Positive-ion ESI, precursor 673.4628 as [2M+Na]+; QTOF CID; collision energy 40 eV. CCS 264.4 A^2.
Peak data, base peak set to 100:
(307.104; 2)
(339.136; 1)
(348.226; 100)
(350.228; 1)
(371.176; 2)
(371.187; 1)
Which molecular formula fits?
C17H31N3O3
Which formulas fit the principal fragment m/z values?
348.226 C17H31N3NaO3+
How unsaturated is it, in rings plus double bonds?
4
